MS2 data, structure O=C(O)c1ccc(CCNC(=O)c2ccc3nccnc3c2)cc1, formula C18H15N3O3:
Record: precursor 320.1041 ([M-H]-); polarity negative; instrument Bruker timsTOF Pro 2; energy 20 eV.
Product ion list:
320.104 (85) [C18H14N3O3-]; 276.114 (100) [C17H14N3O-]; 219.095 (4); 172.050 (4) [C9H6N3O-]; 160.052 (5); 145.039 (2); 135.045 (8) [C8H7O2-]; 129.045 (9) [C8H5N2-]
Collision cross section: 184.5
